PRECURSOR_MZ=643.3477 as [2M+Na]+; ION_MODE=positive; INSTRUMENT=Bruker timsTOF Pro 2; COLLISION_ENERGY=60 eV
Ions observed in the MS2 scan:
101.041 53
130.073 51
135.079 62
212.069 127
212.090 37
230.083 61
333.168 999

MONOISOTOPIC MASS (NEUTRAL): 310.1794
Precursor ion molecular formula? C36H44N8NaO2+
For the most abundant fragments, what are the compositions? 333.168 C18H22N4NaO+
Determine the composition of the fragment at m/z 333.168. C18H22N4NaO+
Write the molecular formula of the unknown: C18H22N4O
Unsaturation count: 10
Functional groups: amide; benzene ring; piperidine
Any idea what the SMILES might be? n1c(C2CCCN(C(=O)c3ccccc3C)C2)n[nH]c1C1CC1
